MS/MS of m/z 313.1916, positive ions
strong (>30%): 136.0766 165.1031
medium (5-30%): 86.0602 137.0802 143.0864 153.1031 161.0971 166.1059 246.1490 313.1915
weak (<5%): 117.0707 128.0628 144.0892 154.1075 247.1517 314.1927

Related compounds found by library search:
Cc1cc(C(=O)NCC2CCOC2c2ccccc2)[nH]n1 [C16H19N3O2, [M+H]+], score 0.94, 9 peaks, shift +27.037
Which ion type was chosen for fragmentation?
[M+H]+
Formula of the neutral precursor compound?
C19H24N2O2
Which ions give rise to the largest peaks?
165.1031 C9H13N2O+; 143.0864 C11H11+; 136.0766 C8H10NO+
Double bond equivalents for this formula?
9
Structure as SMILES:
O=C(CCCn1cccc1)NCC1CCOC1c1ccccc1
Which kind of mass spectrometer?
Bruker timsTOF Pro 2
Which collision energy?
20 eV
Collision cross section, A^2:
174.6
